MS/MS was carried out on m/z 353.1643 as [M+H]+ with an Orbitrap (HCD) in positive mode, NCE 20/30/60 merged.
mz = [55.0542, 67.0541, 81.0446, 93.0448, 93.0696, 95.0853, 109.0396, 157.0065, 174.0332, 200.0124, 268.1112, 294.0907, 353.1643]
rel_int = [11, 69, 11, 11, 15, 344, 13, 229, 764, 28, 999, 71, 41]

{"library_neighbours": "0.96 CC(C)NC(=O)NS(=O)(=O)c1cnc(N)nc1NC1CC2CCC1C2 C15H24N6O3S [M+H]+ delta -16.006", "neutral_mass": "352.1569", "formula": "C16H24N4O3S", "precursor_ion": "C16H25N4O3S+", "fragments": "294.0907 C13H16N3O3S+; 268.1112 C12H18N3O2S+; 174.0332 C5H8N3O2S+; 157.0065 C5H5N2O2S+; 95.0853 C7H11+; 67.0541 C5H7+", "smiles": "CC(C)NC(=O)NS(=O)(=O)c1cnccc1NC1CC2CCC1C2"}
